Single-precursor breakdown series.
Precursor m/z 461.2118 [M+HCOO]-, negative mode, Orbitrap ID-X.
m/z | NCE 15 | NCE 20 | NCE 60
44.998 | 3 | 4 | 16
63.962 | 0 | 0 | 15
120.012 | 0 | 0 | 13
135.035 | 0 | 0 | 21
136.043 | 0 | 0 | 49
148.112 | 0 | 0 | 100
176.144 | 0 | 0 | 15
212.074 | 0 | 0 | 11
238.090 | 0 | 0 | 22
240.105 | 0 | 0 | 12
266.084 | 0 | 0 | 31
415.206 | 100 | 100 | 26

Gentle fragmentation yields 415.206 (C23H31N2O3S-) as the main ion, while stronger fragmentation makes 148.112 (C10H14N-) the main ion.
FRAGMENTS: 415.206 C23H31N2O3S-; 266.084 C13H16NO3S-; 240.105 C12H18NO2S-; 238.090 C12H16NO2S-; 212.074 C10H14NO2S-; 176.144 C12H18N-; 148.112 C10H14N-; 136.043 C4H10NO2S-
FORMULA: C23H32N2O3S
SMILES: c1cc(CCC(=O)Nc2c(CC)cccc2CC)ccc1S(=O)(=O)NC(C)(C)C
